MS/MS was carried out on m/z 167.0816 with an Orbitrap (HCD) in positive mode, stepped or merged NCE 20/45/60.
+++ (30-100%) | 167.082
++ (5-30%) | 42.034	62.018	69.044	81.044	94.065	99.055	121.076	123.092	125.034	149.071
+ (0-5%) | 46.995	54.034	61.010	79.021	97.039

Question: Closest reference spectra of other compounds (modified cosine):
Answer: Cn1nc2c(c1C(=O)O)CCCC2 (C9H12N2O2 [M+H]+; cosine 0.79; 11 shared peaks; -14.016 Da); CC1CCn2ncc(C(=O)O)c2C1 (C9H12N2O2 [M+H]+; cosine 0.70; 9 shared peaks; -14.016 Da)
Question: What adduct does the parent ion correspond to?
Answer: [M+H]+
Question: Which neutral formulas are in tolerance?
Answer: C8H10N2O2 (+0.6 ppm)
Question: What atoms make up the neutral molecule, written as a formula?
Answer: C8H10N2O2
Question: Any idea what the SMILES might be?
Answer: O=C(O)c1cnn2c1CCCC2
